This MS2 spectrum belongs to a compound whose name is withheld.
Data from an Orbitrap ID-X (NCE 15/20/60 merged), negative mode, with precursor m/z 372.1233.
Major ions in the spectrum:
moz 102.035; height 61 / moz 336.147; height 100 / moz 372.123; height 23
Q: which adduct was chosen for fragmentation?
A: [M+Cl]-
Q: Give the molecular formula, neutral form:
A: C18H19N5O2
Q: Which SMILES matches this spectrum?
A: CCOc1nccnc1N1CCC(NC(=O)c2ccc(C#N)cc2)C1
Q: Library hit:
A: 4-CYANO-N-[1-(3-ETHOXYPYRAZIN-2-YL)PYRROLIDIN-3-YL]BENZAMIDE
